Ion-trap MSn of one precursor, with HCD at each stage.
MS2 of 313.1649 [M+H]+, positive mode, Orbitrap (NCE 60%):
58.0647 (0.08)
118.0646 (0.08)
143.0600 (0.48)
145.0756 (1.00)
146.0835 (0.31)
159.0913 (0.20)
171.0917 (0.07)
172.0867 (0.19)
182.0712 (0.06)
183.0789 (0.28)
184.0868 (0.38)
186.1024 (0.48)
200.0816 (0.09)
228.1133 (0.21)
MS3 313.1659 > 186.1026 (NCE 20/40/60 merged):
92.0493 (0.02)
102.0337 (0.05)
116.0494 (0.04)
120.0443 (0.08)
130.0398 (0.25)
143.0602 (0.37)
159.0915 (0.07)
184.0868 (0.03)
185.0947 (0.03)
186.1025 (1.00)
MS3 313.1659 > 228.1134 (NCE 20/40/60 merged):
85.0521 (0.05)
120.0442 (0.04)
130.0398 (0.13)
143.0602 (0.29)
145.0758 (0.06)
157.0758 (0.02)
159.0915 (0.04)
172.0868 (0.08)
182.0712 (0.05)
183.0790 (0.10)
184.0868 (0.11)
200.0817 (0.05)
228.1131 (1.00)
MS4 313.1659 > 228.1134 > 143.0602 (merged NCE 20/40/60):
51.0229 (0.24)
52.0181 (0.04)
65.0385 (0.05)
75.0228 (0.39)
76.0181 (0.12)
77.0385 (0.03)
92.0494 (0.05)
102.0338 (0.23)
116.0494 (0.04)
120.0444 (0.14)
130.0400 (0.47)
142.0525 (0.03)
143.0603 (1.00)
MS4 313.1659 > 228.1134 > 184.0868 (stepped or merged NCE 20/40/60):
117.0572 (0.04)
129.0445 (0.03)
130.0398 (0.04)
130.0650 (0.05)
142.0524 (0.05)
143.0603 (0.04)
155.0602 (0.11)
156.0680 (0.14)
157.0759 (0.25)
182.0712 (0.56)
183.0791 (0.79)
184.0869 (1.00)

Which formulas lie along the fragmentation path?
C17H21N4O2+ -(C6H9NO2)-> C11H12N3+
C17H21N4O2+ -(C4H7NO)-> C13H14N3O+ -(C4H7NO)-> C9H7N2+
C17H21N4O2+ -(C4H7NO)-> C13H14N3O+ -(C2H4O)-> C11H10N3+
1. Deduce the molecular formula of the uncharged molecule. C17H20N4O2
2. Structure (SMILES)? Cc1nc2ccccc2nc1N1CCOC(C(=O)NC2CC2)C1
